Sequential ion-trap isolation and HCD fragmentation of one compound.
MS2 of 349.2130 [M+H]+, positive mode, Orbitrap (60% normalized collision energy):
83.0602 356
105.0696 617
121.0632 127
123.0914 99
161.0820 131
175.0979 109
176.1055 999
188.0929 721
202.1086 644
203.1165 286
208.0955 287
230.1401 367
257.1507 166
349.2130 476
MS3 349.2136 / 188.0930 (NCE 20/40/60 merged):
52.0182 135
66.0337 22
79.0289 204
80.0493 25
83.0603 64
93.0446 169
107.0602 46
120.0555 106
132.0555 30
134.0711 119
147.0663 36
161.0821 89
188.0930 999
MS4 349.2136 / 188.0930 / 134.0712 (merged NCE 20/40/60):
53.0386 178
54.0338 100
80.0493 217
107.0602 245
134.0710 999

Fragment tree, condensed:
C20H25N6+, minus C11H15N gives C9H10N5+, minus C2H2N2 gives C7H8N3+
FORMULA	C20H24N6
SMILES	c1cnc(C)n1-c1cc(N2CCN(CCc3ccccc3)CC2)ncn1
NAME	4-(2-methyl-1H-imidazol-1-yl)-6-[4-(2-phenylethyl)piperazin-1-yl]pyrimidine
